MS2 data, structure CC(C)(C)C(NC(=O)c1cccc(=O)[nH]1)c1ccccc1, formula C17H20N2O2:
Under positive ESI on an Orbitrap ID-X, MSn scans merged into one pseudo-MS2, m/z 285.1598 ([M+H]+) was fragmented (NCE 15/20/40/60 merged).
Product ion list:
DOMINANT (30-100%) at m/z 91.0541 [C7H7+]	139.0498 [C6H7N2O2+]	147.1163 [C11H15+]	112.0392	105.0697	94.0287 [C5H4NO+].
INTERMEDIATE (5-30%) at m/z 65.0385 [C5H5+]	66.0337 [C4H4N+]	95.0491 [C6H7O+]	51.0229	77.0385 [C6H5+].
